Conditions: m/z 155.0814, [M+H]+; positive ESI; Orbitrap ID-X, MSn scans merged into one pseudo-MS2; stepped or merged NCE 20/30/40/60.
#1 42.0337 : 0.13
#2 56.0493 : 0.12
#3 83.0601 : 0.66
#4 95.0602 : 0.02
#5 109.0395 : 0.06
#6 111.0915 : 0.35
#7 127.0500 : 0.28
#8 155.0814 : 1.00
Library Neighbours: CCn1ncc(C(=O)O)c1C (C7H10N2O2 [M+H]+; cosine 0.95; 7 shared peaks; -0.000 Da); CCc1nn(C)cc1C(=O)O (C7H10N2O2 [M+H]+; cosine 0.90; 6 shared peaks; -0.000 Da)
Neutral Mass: 154.0742
Candidate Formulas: C7H10N2O2 (-0.7 ppm)
Formula: C7H10N2O2
Precursor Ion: C7H11N2O2+
Fragments: 127.0500 C5H7N2O2+, 111.0915 C6H11N2+, 109.0395 C5H5N2O+, 83.0601 C4H7N2+
Smiles: n1(CC)cc(C(=O)O)c(C)n1
